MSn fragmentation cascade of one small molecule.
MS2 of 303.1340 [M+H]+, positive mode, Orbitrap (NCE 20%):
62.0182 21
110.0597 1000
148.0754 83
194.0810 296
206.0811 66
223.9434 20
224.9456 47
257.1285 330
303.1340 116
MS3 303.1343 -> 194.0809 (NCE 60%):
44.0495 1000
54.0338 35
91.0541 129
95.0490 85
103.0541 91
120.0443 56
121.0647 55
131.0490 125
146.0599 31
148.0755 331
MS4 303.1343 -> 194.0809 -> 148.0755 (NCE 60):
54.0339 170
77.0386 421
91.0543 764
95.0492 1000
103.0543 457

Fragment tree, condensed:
C16H19N2O4+ -(C6H7NO)-> C10H12NO3+ -(CH2O2)-> C9H10NO+
FORMULA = C16H18N2O4
SMILES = Cc1nc(CN2CCOc3ccccc3C2C(=O)O)oc1C
